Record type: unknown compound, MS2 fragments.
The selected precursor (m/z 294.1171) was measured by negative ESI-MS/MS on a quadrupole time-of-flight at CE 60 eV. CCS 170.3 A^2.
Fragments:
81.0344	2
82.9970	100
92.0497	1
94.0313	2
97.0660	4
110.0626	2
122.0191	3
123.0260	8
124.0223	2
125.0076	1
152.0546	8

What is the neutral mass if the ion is [M-H]-? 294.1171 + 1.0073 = 295.1244 Da.
23 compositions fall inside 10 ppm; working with C15H21NO3S (+0.5 ppm; RDBE 6).
Here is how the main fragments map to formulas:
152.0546 C8H10NS-, loss of C7H10O3
123.0260 C7H7S-, loss of C8H13NO3
122.0191 C7H6S-, loss of C8H14NO3
97.0660 C6H9O-, loss of C9H11NO2S
82.9970 C4H3S-, loss of C11H17NO3
Which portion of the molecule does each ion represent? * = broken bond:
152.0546 *N1CCCC1c1cccs1
123.0260 *CCC(*)c1cccs1
122.0191 *CCC(*)c1cccs1
82.9970 *c1cccs1
The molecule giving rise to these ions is CC(C)(CC(=O)O)CC(=O)N1CCCC1c1cccs1 (C15H21NO3S).
